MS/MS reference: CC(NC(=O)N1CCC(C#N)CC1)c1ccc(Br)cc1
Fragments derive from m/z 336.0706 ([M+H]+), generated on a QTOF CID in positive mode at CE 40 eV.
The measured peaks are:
strong (>30%): 104.062 137.072 182.981
medium (5-30%): 94.065 103.054 169.102 197.096
